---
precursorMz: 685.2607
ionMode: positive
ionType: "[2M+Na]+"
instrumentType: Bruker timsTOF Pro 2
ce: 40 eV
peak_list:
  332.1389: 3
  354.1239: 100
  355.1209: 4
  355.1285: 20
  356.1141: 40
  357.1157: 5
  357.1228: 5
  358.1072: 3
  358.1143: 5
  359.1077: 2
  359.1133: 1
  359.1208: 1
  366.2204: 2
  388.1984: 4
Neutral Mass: 331.1354
Formula: C17H21N3O2S
